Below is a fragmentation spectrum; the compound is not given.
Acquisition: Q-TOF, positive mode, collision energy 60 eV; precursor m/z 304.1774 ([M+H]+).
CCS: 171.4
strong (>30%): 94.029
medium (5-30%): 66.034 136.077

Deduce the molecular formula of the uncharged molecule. C15H21N5O2
Top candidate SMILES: CC(C)n1cccc1C(=O)N1CCC(O)(Cn2ccnn2)C1
